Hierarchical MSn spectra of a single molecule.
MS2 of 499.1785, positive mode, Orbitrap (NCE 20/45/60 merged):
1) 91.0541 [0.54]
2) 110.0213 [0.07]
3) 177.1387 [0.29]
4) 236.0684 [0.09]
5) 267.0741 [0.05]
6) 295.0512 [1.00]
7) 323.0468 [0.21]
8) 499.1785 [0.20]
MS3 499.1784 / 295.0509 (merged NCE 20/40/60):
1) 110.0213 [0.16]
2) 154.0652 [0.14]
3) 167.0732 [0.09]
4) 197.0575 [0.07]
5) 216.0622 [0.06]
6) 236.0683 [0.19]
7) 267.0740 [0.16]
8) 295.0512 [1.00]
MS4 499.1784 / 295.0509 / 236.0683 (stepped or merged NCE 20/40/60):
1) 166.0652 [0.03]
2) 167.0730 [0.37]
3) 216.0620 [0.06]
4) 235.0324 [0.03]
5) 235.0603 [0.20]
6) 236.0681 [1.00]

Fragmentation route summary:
C26H26F3N4OS+, minus C12H16N2O gives C14H10F3N2S+, minus CHNS gives C13H9F3N+
Question: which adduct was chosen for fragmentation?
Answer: [M+H]+
Question: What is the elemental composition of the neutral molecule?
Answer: C26H25F3N4OS
Question: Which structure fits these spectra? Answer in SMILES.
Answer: C1Cc2ccccc2-c2nc(SCC(=O)N3CCN(Cc4ccccc4)CC3)nc(C(F)(F)F)c21
